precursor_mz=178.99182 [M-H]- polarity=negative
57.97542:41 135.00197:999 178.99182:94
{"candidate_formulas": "C6H6ClFO3 (+0.8 ppm), C7H4N2O2S (-1.4 ppm), C4H2F2N2O4 (+4.6 ppm); 5 CHNOPSFCl formulas within 5 ppm", "formula": "C7H4N2O2S", "rdbe": "7", "smiles": "O=C(O)c1ccnc2ncsc12", "instrument": "Orbitrap ID-X", "collision_energy": "NCE 20%"}
